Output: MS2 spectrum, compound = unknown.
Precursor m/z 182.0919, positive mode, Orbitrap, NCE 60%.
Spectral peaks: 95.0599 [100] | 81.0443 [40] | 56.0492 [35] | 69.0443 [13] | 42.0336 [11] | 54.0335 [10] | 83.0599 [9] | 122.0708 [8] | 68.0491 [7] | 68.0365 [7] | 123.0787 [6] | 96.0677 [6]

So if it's [M+H]+, the molecule itself is 182.0919 - 1.0073 = 181.0846 Da.
Within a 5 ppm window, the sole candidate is C8H11N3O2 (error -2.8 ppm, RDBE 5).
Observed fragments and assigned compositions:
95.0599 C5H7N2+, loss of C3H5NO2
83.0599 C4H7N2+, loss of C4H5NO2
81.0443 C4H5N2+, loss of C4H7NO2
69.0443 C3H5N2+, loss of C5H7NO2
56.0492 C3H6N+, loss of C5H6N2O2
54.0335 C3H4N+, loss of C5H8N2O2
42.0336 C2H4N+, loss of C6H8N2O2
Correct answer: O=C(O)CN1CCn2ccnc2C1 with formula C8H11N3O2
